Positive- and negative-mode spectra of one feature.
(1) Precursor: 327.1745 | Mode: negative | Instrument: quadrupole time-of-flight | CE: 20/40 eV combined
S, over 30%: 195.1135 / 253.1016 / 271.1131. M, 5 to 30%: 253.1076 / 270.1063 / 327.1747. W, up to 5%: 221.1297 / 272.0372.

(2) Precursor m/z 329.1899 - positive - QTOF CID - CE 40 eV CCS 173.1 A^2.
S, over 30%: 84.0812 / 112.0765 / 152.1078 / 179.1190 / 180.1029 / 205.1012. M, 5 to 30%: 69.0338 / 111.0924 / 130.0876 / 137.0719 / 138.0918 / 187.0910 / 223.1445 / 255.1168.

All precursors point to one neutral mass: 328.1818 from 327.1745 as [M-H]-, 328.1826 from 329.1899 as [M+H]+.
Suggest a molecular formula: C16H28N2O3S. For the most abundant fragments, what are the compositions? from the [M-H]- precursor, 271.1131 C12H19N2O3S-; 270.1063 C12H18N2O3S-; 253.1016 C12H17N2O2S-; 195.1135 C10H15N2O2-. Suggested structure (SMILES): CC(C)(C)S(=O)CCNC(=O)C1CCCN(C(=O)C2CC2)C1. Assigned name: 1-cyclopropanecarbonyl-N-[2-(2-methylpropane-2-sulfinyl)ethyl]piperidine-3-carboxamide.
